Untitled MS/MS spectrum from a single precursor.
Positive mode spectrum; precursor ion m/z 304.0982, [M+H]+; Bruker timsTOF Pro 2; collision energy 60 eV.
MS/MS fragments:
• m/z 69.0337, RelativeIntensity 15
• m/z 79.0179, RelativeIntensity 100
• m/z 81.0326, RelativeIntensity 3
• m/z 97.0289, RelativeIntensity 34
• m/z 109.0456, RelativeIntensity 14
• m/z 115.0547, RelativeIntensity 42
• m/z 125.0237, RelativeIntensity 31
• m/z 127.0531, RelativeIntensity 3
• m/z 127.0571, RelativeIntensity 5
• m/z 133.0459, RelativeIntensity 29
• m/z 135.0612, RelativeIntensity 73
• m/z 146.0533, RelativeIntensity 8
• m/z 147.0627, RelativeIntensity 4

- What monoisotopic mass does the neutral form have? 303.0907
- Precursor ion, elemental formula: C16H15FNO4+
- What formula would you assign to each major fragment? 135.0612 C9H8F+; 133.0459 C9H6F+; 125.0237 C6H5O3+; 115.0547 C9H7+; 109.0456 C7H6F+; 97.0289 C5H5O2+; 79.0179 C5H3O+; 69.0337 C4H5O+
- State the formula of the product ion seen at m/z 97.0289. C5H5O2+
- Precursor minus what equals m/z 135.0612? C7H7NO4
- Are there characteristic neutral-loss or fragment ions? 109.0456 = fluorobenzyl
- Assigned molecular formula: C16H14FNO4
- Unsaturation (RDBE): 10
- Identify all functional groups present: carboxylic acid, amide, benzene ring, furan, aryl fluoride
- Structure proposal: O=C(O)c1ccc(CNC(=O)C2CCc3cc(F)ccc32)o1
